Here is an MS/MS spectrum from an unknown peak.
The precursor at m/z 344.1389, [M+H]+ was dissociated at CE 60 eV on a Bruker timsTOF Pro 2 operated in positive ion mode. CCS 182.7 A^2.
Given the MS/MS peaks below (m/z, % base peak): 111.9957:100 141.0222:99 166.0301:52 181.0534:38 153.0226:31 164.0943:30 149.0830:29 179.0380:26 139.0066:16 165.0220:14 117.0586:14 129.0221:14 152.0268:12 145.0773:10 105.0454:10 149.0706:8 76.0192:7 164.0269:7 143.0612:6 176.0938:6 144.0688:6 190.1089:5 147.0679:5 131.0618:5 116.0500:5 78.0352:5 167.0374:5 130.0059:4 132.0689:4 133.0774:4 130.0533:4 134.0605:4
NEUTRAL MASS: 343.1312
PRECURSOR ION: C16H19ClN7+
FRAGMENTS: 181.0534 C9H10ClN2+; 166.0301 C8H7ClN2+; 153.0226 C7H6ClN2+; 141.0222 C6H6ClN2+; 111.9957 C5H3ClN+
FORMULA: C16H18ClN7
RDBE: 11
GROUPS: aniline nitrogen, pyridine, pyrrolidine, aryl chloride
SMILES: CCc1nnc2ccc(NC3CCN(c4ncccc4Cl)C3)nn12
